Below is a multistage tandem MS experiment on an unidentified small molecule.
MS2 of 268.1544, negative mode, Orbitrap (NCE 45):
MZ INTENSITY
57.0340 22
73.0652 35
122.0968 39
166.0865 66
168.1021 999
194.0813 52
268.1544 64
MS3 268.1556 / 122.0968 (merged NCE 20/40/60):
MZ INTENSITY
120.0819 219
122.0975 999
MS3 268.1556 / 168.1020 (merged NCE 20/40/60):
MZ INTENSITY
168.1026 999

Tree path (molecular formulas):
C14H22NO4-, minus C6H10O4 gives C8H12N-
C14H22NO4-, minus C5H8O2 gives C9H14NO2-
Precursor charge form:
[M-H]-
Give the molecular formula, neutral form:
C14H23NO4
Resolved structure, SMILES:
C1CCCC2C1CC(C(=O)O)N2C(=O)OC(C)(C)C
Name:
Boc-L-Octahydroindole-2-carboxylic acid
